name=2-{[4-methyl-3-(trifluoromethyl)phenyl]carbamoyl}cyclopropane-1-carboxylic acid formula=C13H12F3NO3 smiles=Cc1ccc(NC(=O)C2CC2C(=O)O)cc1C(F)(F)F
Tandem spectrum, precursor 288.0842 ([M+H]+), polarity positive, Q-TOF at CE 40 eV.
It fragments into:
S [> 30 %]: m/z 174.053
M [5–30 %]: m/z 214.085 214.047 202.048 200.068 199.061 198.055 196.058 194.078 186.053 180.063 173.084 159.042 154.046 145.089 127.035
